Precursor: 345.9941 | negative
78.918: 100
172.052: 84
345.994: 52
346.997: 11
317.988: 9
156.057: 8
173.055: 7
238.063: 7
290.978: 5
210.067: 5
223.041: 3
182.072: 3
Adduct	[M-H]-
Formula	C13H10BrN5O2
Diagnostic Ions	78.918 = bromide
Smiles	Cc1ccc(-n2cnnn2)cc1NC(=O)c1ccc(Br)o1
Instrument	Bruker timsTOF Pro 2
Collision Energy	20/40/60 eV combined
Ccs	179.8
